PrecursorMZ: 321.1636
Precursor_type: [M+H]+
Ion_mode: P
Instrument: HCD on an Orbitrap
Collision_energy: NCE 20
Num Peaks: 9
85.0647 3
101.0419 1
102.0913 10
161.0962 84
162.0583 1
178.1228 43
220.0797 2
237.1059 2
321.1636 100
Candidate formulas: C25H20 (-0.6 ppm), C17H24N2O2S (+1.5 ppm), C12H19F3N6O (-2.9 ppm); 16 CHNOPSFCl formulas within 5 ppm
What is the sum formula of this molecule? C17H24N2O2S
Substructures: amide; benzene ring
Proposed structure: CC(C)(C)c1ccc(C(=O)NC(=S)NCC2CCCO2)cc1
